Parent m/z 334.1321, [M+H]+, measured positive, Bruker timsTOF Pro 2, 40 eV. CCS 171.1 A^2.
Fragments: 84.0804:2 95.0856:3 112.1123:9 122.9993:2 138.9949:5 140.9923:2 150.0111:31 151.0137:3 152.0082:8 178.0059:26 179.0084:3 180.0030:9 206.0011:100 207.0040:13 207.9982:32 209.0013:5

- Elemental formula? C17H20ClN3O2
- Detected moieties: amide; primary amine; benzene ring; piperidine; aryl chloride
- Can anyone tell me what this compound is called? 1-{1-[5-(2-chlorophenyl)-1,3-oxazole-4-carbonyl]piperidin-3-yl}ethan-1-amine
- Canonical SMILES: CC(N)C1CCCN(C(=O)c2ncoc2-c2ccccc2Cl)C1
